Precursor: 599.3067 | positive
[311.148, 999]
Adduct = [2M+Na]+
Formula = C15H20N4O2
Fragments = 311.148 C15H20N4NaO2+
Instrument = Bruker timsTOF Pro 2
Collision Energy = 40 eV
Ccs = 225.9
